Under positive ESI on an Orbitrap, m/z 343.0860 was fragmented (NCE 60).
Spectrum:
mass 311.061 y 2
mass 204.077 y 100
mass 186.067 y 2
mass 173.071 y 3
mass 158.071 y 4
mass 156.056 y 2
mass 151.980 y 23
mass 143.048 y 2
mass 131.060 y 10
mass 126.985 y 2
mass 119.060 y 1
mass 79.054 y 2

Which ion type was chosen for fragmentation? [M+H]+
Best-fit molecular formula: C16H14N4O3S
What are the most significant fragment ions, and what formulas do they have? 158.071 C9H8N3+, 151.980 C6H2NO2S+
Number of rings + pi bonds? 12
Structure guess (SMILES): COC(=O)c1sccc1NC(=O)c1ncn(-c2ccc(C)cc2)n1
